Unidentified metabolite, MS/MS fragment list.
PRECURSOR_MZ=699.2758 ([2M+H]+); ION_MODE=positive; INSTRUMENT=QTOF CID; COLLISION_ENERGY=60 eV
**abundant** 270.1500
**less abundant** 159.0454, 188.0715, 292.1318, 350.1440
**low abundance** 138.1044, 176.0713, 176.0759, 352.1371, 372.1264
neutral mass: 349.1348
precursor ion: C36H47N2O8S2+
fragments: 270.1500 C17H20NO2+, 188.0715 C11H10NO2+, 176.0713 C10H10NO2+, 159.0454 C10H7O2+
formula: C18H23NO4S
rdbe: 8
groups: amide, sulfone, benzene ring, furan
smiles: Cc1cccc2oc(C(=O)NCC3(S(C)(=O)=O)CCCCC3)cc12
